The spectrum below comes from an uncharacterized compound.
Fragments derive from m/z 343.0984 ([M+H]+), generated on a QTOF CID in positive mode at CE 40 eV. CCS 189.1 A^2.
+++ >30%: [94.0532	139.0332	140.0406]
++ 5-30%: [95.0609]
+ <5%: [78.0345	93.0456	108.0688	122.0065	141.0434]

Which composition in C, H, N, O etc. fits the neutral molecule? C15H14N6O2S
Enter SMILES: Nc1cc(CSc2nnnn2-c2ccc3c(c2)OCCO3)ccn1
